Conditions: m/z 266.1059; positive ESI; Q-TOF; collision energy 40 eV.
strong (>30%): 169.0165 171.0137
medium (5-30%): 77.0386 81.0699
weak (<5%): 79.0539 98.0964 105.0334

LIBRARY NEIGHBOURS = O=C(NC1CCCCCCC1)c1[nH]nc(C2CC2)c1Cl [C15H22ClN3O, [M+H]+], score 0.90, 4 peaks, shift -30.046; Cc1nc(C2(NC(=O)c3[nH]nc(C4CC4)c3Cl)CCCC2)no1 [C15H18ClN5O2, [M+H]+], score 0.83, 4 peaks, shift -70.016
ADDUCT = [M+H]+
CANDIDATE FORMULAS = C13H16ClN3O (+1.6 ppm), C11H20FNOS2 (+6.0 ppm), C14H11N5O (+8.5 ppm), C10H16FNO6 (+9.3 ppm); 18 CHNOPSFCl formulas within 10 ppm
FORMULA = C13H16ClN3O
PRECURSOR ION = C13H17ClN3O+
FRAGMENTS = 169.0165 C7H6ClN2O+, 81.0699 C6H9+, 79.0539 C6H7+, 77.0386 C6H5+
NAME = 2-(4-chloro-3-cyclopropyl-1H-pyrazole-5-carbonyl)-2-azabicyclo[2.2.1]heptane
SMILES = O=C(c1[nH]nc(C2CC2)c1Cl)N1CC2CCC1C2
